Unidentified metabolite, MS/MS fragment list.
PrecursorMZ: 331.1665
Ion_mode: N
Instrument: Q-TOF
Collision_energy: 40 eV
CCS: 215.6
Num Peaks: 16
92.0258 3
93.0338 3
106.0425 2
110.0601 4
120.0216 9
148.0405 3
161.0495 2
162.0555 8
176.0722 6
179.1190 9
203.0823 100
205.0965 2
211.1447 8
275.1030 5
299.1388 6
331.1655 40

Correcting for [M-H]-, the parent compound comes out at 331.1665 + 1.0073 = 332.1738 Da.
35 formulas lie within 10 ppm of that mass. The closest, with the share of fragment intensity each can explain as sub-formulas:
C9H26FN6O4P +0.2 ppm, 92%
C18H24N2O4 +0.5 ppm, 99%
C14H20N8O2 +8.6 ppm, 96%
C18H24N2O4 is favoured by the fragmentation data (+0.5 ppm; RDBE 8).
MS2 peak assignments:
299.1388 C17H19N2O3-, loss of methanol (CH4O)
211.1447 C11H19N2O2-, loss of C7H4O2
203.0823 C11H11N2O2-, loss of C7H12O2
179.1190 C10H15N2O-, loss of C8H8O3
176.0722 C10H10NO2-, loss of C8H13NO2
162.0555 C9H8NO2-, loss of C9H15NO2
120.0216 C7H4O2-, loss of C11H19N2O2
Formula C18H24N2O4 - structure COC(C)(C(=O)N1CCN(C(=O)c2ccc(O)cc2)CC1)C1CC1.
